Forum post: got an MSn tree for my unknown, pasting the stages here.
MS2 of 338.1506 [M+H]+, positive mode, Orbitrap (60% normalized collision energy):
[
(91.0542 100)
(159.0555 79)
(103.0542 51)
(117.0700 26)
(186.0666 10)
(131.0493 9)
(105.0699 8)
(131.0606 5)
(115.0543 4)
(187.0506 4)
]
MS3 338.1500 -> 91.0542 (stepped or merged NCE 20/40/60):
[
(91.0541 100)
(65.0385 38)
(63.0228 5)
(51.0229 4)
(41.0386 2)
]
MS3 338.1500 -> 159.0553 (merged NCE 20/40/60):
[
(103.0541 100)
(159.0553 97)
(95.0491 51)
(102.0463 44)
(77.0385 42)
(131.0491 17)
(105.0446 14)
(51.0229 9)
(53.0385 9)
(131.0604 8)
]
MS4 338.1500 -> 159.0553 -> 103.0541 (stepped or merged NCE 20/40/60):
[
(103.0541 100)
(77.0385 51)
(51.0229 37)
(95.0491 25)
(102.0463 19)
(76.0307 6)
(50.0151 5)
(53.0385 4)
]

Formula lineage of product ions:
C19H20N3O3+ -(C12H13N3O3)-> C7H7+
C19H20N3O3+ -(C10H13NO2)-> C9H7N2O+ -(CN2O)-> C8H7+
formula	C19H19N3O3
smiles	C(c1ccccc1)C(CO)NC(=O)Cc1n[nH]c(=O)c2ccccc12
